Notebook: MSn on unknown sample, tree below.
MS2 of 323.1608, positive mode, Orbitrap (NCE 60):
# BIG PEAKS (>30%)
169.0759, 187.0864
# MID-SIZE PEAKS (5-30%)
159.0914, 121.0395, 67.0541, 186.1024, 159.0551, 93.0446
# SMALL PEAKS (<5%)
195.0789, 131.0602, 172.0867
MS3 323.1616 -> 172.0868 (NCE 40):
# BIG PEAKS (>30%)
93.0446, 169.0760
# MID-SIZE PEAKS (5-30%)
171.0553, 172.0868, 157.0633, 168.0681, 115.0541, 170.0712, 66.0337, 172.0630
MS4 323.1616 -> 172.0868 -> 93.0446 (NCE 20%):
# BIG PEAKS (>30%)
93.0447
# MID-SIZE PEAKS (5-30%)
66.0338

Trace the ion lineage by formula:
C17H19N6O+ -(C7H9N3O)-> C10H10N3+ -(C5H5N)-> C5H5N2+
1. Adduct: [M+H]+
2. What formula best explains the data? C17H18N6O
3. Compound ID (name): 4-(4-{[1,2,4]triazolo[4,3-a]pyridin-3-yl}piperidin-1-yl)pyridine-3-carboxamide
4. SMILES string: NC(=O)c1cnccc1N1CCC(c2nnc3ccccn23)CC1
